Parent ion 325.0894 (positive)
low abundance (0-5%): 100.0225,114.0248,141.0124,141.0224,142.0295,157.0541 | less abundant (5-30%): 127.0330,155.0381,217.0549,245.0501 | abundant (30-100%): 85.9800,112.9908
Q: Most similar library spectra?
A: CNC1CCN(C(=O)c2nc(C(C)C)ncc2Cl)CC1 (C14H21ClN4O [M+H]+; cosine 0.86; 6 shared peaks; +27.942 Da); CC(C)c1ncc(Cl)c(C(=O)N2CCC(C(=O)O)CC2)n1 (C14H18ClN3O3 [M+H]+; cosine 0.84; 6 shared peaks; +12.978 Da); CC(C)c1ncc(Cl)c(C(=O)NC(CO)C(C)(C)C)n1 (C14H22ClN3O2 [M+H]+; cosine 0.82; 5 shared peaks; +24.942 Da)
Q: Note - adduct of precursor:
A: [M+H]+
Q: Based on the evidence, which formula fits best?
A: C14H17ClN4OS
Q: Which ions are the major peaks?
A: 217.0549 C10H9N4S+; 141.0124 C5H5N2OS+; 127.0330 C5H7N2S+; 112.9908 C4H2ClN2+; 100.0225 C4H6NS+
Q: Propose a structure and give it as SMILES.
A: CCN(C(=O)c1nc(C(C)C)ncc1Cl)c1nc(C)cs1
Q: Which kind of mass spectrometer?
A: Bruker timsTOF Pro 2
Q: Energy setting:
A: 60 eV
Q: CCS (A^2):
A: 173.5
